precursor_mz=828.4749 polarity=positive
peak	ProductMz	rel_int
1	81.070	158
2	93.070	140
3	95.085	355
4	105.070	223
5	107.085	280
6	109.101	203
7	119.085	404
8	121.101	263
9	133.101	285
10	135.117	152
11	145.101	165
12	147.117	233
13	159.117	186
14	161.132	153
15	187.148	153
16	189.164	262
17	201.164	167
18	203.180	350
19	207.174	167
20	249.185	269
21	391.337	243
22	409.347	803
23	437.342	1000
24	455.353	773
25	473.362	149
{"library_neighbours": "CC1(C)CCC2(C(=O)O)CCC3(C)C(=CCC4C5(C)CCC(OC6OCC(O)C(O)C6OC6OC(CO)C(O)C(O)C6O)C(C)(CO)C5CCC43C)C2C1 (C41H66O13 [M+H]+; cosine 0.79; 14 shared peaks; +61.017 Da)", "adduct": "[M+NH4]+", "formula": "C42H66O15", "fragments": "455.353 C30H47O3+, 437.342 C30H45O2+, 409.347 C29H45O+, 119.085 C9H11+, 95.085 C7H11+", "class": "Prenol lipids / Terpene glycosides", "np_class": "Terpenoids / Triterpenoids / Oleanane triterpenoids", "smiles": "CC1(C)CCC2(C(=O)OC3OC(CO)C(O)C(O)C3O)CCC3(C)C(=CCC4C5(C)CC(O)C(OC6OC(C(=O)O)C(O)C(O)C6O)C(C)(C)C5CCC43C)C2C1", "reported_from": "Galium rivale", "instrument": "Orbitrap ID-X", "collision_energy": "stepped or merged NCE 15/20/60"}
